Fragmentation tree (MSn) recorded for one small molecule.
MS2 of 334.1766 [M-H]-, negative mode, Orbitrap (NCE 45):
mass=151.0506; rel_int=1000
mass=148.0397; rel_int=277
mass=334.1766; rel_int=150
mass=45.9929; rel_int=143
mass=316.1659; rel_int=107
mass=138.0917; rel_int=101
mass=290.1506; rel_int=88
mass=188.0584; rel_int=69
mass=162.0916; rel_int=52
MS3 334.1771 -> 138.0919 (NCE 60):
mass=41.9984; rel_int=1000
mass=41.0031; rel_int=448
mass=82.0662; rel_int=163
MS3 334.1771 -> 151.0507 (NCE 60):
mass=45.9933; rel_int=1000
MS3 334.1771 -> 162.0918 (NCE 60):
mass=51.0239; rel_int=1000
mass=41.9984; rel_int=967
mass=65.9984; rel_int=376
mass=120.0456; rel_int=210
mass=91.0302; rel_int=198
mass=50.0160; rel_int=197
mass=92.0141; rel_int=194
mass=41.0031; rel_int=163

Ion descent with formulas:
C17H24N3O4- -(C9H12N2O3)-> C8H12NO-
C17H24N3O4- -(C10H17NO2)-> C7H7N2O2-
C17H24N3O4- -(C7H12N2O3)-> C10H12NO-
- Which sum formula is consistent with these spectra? C17H25N3O4
- Give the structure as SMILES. Cc1c(NC(=O)C(C)N2CCCC(C(C)O)C2)cccc1[N+](=O)[O-]
